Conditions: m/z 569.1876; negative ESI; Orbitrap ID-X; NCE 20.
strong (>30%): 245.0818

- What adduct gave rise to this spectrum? [M-H]-
- Elemental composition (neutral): C26H34O14
- Compound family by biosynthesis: Polyketides; Naphthalenes; Naphthalenes and derivatives
- Best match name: Torachrysone gentiobioside
- Structure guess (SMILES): COc1cc(OC2OC(COC3OC(CO)C(O)C(O)C3O)C(O)C(O)C2O)c2c(O)c(C(C)=O)c(C)cc2c1
- Organism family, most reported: Fabaceae
